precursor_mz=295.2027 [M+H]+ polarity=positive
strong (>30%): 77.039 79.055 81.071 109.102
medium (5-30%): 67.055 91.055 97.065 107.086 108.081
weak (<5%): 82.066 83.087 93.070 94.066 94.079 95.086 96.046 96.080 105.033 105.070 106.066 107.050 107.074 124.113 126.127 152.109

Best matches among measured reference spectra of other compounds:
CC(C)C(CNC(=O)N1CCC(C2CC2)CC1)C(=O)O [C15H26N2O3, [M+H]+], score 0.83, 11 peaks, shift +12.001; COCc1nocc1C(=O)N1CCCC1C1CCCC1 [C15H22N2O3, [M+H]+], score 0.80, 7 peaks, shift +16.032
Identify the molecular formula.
C16H26N2O3
Give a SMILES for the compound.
NCC1CCC(CNC(=O)C2(C(=O)O)CC=CCC2)CC1
Which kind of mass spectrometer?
Bruker timsTOF Pro 2
CE:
60 eV
CCS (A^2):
169.1
